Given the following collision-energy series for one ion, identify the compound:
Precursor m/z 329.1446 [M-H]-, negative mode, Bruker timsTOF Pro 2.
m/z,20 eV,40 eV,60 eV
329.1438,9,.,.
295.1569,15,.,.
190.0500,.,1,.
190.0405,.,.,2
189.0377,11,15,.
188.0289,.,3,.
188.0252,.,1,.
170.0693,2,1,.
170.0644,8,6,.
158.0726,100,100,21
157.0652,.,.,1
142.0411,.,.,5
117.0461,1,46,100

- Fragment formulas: 158.0726 C9H8N3-
- Best-fit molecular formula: C17H22N4OS
- Canonical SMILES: CC(SCc1nc(N)c2ccccc2n1)C(=O)NC1CCCC1
